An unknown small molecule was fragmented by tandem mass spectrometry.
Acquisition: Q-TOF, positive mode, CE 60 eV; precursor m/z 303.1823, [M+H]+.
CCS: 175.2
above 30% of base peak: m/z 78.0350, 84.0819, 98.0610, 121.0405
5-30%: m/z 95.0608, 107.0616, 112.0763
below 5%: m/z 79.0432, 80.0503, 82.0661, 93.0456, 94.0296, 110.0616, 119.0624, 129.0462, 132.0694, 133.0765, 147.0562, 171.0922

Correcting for [M+H]+, the parent compound comes out at 303.1823 - 1.0073 = 302.1750 Da.
Formula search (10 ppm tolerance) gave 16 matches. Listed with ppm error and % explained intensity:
C9H22N10S +0.2 ppm, 70%
C16H22N4O2 +2.5 ppm, 100%
C11H23ClN8 +5.3 ppm, 68%
C9H19FN10O +7.6 ppm, 99%
C11H20F2N8 -9.5 ppm, 71%
Parsimony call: C16H22N4O2 (+2.5 ppm, RDBE 8) beats C9H19FN10O, which covers the fragments equally but needs more heteroatom kinds.
With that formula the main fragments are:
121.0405 C6H5N2O+, loss of C10H18N2O
107.0616 C6H7N2+, loss of C10H16N2O2
98.0610 C5H8NO+, loss of C11H15N3O
84.0819 C5H10N+, loss of C11H13N3O2; tetrahydropyridinium (piperidine type)
78.0350 C5H4N+, loss of C11H19N3O2
Fragment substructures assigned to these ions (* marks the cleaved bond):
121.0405 *C(=O)Nc1cccnc1
98.0610 *C(=O)N1CCCC1
84.0819 *C1CCCN(*)C1
78.0350 *c1cccnc1
What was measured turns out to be O=C(Nc1cccnc1)C1CCCN(C(=O)N2CCCC2)C1, i.e. C16H22N4O2.
